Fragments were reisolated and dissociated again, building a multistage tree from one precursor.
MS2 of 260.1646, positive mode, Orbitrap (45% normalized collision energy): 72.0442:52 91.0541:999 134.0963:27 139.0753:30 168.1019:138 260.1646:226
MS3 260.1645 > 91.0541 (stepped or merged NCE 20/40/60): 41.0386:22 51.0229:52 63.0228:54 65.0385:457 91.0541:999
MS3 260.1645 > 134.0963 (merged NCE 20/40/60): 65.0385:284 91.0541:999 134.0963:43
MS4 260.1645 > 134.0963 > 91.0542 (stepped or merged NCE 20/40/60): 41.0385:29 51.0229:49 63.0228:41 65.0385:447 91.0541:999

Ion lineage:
C16H22NO2+ -(C9H15NO2)-> C7H7+
C16H22NO2+ -(C7H10O2)-> C9H12N+ -(C2H5N)-> C7H7+
Which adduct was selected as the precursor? [M+H]+
Elemental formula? C16H21NO2
Structure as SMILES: c1ccc(CN2CC3CCC(C2)C32OCCO2)cc1
